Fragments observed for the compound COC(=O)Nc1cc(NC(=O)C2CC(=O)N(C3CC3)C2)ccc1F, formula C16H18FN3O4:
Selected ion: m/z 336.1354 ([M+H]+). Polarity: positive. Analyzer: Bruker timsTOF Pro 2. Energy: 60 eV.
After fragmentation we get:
s (above 30% of base peak): m/z 70.0651 [C4H8N+], 151.0307 [C7H4FN2O+]
m (5-30%): m/z 123.0356 [C6H4FN2+], 165.0465 [C8H6FN2O+], 137.0826, 153.0220 [C7H4FNO2+], 153.0455 [C7H6FN2O+], 124.0197 [C6H3FNO+], 163.0666 [C9H8FN2+], 189.0463 [C10H6FN2O+], 98.0403, 96.0805 [C6H10N+], 173.0518 [C10H6FN2+], 77.0380 [C6H5+], 152.0508 [C8H7FNO+], 191.0620 [C10H8FN2O+], 136.0574 [C8H7FN+], 78.0327 [C5H4N+]
Ion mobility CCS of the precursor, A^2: 172.3
